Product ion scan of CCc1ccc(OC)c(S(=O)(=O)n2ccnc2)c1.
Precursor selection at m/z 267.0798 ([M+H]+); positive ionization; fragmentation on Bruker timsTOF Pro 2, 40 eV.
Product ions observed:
DOMINANT (above 30% of base peak) at m/z 77.0386, 79.0543, 91.0543, 103.0545, 105.0701.
INTERMEDIATE (5-30%) at m/z 95.0494, 105.0338, 107.0494.
MINOR (below 5%) at m/z 65.0386, 107.0855, 120.0570, 123.0806, 133.0762, 151.0757.
